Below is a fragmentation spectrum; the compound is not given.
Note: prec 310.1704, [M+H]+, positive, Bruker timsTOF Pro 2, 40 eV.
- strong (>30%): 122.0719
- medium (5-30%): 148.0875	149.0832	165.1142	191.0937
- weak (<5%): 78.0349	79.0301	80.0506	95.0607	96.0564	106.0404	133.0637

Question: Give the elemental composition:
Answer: C14H23N5OS
Question: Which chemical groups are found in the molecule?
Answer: aniline nitrogen; urea; thioether; piperazine; pyrimidine
Question: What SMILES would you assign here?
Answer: CCC(CSC)NC(=O)N1CCN(c2ncccn2)CC1
